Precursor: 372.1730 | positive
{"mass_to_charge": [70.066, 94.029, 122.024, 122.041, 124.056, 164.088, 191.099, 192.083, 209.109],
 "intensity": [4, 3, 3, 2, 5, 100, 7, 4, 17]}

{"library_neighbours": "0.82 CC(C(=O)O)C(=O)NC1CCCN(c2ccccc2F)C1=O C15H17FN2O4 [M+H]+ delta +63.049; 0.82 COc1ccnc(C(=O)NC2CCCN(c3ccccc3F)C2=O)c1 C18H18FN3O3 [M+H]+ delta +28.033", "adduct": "[M+H]+", "formula": "C20H22FN3O3", "fragments": "209.109 C11H14FN2O+; 191.099 C11H12FN2+; 164.088 C10H11FN+; 124.056 C7H7FN+; 70.066 C4H8N+", "smiles": "CC(C)Oc1cccnc1C(=O)NC1CCCN(c2ccccc2F)C1=O", "instrument": "Bruker timsTOF Pro 2", "collision_energy": "40 eV", "ccs": "188.7"}
